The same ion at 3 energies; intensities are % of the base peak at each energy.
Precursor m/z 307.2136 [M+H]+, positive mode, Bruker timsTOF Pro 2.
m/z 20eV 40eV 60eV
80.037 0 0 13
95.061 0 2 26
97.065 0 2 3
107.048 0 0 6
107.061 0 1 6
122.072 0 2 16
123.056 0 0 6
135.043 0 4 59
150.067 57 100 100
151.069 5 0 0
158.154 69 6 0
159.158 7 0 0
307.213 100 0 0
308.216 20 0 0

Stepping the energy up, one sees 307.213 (C16H27N4O2+) lose its lead to 150.067 (C7H8N3O+).
FRAGMENTS: 158.154 C9H20NO+; 150.067 C7H8N3O+; 135.043 C8H7O2+; 122.072 C6H8N3+; 95.061 C5H7N2+; 80.037 C4H4N2+
FORMULA: C16H26N4O2
SMILES: CCCN(CC1CCCCO1)C(=O)Nc1cnc(CC)nc1
